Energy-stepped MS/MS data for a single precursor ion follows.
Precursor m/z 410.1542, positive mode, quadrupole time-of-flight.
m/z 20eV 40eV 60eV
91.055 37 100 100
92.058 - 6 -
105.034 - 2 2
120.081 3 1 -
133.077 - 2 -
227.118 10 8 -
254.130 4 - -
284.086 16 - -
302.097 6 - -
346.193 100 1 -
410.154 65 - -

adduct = [M+H]+
fragments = 284.086 C15H14N3OS+; 91.055 C7H7+
formula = C22H23N3O3S
smiles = O=S(=O)(Cc1ccccc1)N1CCC2(CC1)CC2c1nnc(-c2ccccc2)o1
name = 1-(5-phenyl-1,3,4-oxadiazol-2-yl)-6-phenylmethanesulfonyl-6-azaspiro[2.5]octane
